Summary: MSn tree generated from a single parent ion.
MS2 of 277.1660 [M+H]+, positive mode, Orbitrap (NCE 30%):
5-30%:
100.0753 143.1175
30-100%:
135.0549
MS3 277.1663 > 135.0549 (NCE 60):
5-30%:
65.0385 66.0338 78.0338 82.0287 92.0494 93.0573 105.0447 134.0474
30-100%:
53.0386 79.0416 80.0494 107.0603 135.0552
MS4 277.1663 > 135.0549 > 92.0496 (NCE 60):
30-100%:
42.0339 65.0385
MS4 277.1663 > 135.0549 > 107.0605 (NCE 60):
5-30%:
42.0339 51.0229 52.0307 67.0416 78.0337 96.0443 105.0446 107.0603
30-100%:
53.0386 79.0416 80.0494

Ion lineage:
C14H21N4O2+ -(C7H14N2O)-> C7H7N2O+ -(CHNO)-> C6H6N+
C14H21N4O2+ -(C7H14N2O)-> C7H7N2O+ -(CO)-> C6H7N2+
Q: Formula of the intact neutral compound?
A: C14H20N4O2
Q: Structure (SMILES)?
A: CC(=O)N1CCCN(C(=O)Nc2ccncc2C)CC1
